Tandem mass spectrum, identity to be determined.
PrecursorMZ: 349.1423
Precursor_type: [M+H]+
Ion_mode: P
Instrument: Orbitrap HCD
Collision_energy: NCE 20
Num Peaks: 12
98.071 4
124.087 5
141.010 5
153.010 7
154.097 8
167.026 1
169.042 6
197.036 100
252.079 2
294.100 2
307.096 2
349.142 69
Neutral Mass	348.1353
Precursor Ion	C17H22ClN4O2+
Fragments	197.036 C10H10ClO2+, 169.042 C9H10ClO+, 153.010 C8H6ClO+, 141.010 C7H6ClO+, 124.087 C6H10N3+
Formula	C17H21ClN4O2
Rdbe	9
Groups	amide, benzene ring, aryl chloride
Smiles	CCCOc1ccc(Cl)cc1C(=O)N1CC(n2nc(C)nc2C)C1
